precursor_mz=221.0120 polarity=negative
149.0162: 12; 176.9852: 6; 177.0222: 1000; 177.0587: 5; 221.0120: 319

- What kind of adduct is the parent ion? [M-H]-
- Exact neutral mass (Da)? 222.0196
- Formula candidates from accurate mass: C7H11Cl2F3 (+1.3 ppm), C10H7ClN2O2 (-1.5 ppm), C6H5F3N4S (+2.6 ppm), C5H4F2N4O4 (-3.5 ppm); 9 CHNOPSFCl formulas within 5 ppm
- What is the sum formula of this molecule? C10H7ClN2O2
- Annotated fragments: 177.0222 C9H6ClN2-
- SMILES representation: O=C(O)c1cn[nH]c1-c1cccc(Cl)c1
- Which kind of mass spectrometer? Orbitrap ID-X
- CE: 20% (normalized)
